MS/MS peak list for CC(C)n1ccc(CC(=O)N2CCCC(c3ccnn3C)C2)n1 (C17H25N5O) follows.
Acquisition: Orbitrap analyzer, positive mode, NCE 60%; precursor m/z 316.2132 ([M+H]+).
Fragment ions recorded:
166.134 145
149.107 34
137.107 168
135.091 26
123.091 355
109.076 25
109.039 60
99.055 74
97.076 99
95.060 175
84.080 32
81.044 999
70.065 420
56.049 21
44.049 24
